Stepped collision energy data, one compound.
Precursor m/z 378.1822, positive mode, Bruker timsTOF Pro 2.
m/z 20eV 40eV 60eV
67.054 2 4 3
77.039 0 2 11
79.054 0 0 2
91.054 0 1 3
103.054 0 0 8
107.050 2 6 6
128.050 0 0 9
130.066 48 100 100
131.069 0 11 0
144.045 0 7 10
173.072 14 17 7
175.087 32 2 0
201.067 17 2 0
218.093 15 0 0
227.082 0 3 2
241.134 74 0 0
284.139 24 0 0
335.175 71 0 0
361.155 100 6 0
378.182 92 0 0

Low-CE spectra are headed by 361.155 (C22H21N2O3+); high-CE spectra are headed by 130.066 (C9H8N+).
Adduct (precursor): [M+H]+. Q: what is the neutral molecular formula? C22H23N3O3. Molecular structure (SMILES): NC(=O)c1cn(CC(=O)NC2CC(COc3ccccc3)C2)c2ccccc12. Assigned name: 1-({[(1s,3s)-3-(phenoxymethyl)cyclobutyl]carbamoyl}methyl)-1H-indole-3-carboxamide.
